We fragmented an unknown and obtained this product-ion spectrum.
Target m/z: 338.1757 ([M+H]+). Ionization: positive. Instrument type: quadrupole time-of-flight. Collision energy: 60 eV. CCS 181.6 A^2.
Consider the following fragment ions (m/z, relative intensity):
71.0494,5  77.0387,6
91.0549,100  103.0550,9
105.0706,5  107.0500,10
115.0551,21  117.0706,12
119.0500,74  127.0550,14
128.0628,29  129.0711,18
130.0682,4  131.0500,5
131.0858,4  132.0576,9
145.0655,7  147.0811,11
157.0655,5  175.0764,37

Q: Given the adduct [M+H]+, what is the neutral mass? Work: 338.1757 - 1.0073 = 337.1684 Da.
Q: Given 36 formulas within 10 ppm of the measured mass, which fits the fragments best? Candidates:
C14H23N7OS -0.2 ppm, 99%
C18H24FNO4 -1.5 ppm, 99%
C21H23NO3 +1.9 ppm, 99%
Candidate C21H23NO3 preferred (+1.9 ppm, RDBE 11); candidates such as C14H23N7OS achieve the same coverage only with more heteroatom kinds.
Which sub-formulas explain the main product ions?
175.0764 C11H11O2+, loss of C10H13NO
147.0811 C10H11O+, loss of C11H13NO2
129.0711 C10H9+, loss of C11H15NO3
128.0628 C10H8+, loss of C11H16NO3
127.0550 C10H7+, loss of C11H17NO3
119.0500 C8H7O+, loss of C13H17NO2
117.0706 C9H9+, loss of C12H15NO3
115.0551 C9H7+, loss of C12H17NO3
91.0549 C7H7+, loss of C14H17NO3; benzyl/tropylium
Assign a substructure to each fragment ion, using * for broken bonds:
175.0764 *C(=O)c1cccc(C2CCOC2)c1
147.0811 *c1cccc(C2CCOC2)c1
119.0500 *OCC(*)c1ccccc1
91.0549 *C(*)c1ccccc1
ID: O=C(c1cccc(C2CCOC2)c1)N1CCOCC1c1ccccc1  FORMULA: C21H23NO3
